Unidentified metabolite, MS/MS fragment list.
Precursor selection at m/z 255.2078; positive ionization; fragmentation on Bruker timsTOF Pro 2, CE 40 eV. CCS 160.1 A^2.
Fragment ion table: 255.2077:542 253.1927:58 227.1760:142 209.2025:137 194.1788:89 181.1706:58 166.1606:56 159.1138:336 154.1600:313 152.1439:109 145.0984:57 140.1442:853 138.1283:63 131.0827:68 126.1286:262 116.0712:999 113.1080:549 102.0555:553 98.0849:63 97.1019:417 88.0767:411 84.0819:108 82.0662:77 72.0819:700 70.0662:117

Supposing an [M+H]+ ion, M works out to 255.2078 - 1.0073 = 254.2005 Da.
Neutral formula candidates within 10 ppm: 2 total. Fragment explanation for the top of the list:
C14H26N2O2 +4.3 ppm, 77%
C9H24F2N6 -9.9 ppm, 1%
C9H24F2N6 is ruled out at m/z 116.0712, a fragment that C14H26N2O2 explains as C5H10NO2+.
Top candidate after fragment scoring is C14H26N2O2 at +4.3 ppm with RDBE 3.
Product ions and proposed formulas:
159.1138 C7H15N2O2+, loss of C7H12
154.1600 C10H20N+, loss of C4H7NO2
140.1442 C9H18N+, loss of C5H9NO2
116.0712 C5H10NO2+, loss of C9H17N
113.1080 C6H13N2+, loss of C8H14O2
102.0555 C4H8NO2+, loss of C10H19N
97.1019 C7H13+, loss of C7H14N2O2
88.0767 C4H10NO+, loss of C10H17NO
72.0819 C4H10N+, loss of C10H17NO2
Substructures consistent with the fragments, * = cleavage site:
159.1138 *N1CCCN(CC(=O)O)CC1
97.1019 *CC1CCCCC1
What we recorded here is 2-[4-(cyclohexylmethyl)-1,4-diazepan-1-yl]acetic acid, with formula C14H26N2O2 and SMILES O=C(O)CN1CCCN(CC2CCCCC2)CC1.
